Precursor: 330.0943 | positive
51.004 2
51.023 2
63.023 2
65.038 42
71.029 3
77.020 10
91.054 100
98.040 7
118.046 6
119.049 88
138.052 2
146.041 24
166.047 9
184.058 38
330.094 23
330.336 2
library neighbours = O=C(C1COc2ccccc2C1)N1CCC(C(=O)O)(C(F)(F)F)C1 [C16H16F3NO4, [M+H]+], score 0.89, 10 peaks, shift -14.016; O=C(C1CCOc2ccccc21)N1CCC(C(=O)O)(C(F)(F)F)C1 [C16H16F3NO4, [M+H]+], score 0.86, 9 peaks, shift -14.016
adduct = [M+H]+
formula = C15H14F3NO4
fragments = 184.058 C6H9F3NO2+, 166.047 C6H7F3NO+, 146.041 C6H6F2NO+, 119.049 C8H7O+, 118.046 C5H6F2N+, 91.054 C7H7+, 77.020 C3H3F2+, 65.038 C5H5+
smiles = O=C(C1COc2ccccc21)N1CCC(C(=O)O)(C(F)(F)F)C1
instrument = Orbitrap ID-X, MSn scans merged into one pseudo-MS2
collision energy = stepped or merged NCE 20/30/40/60
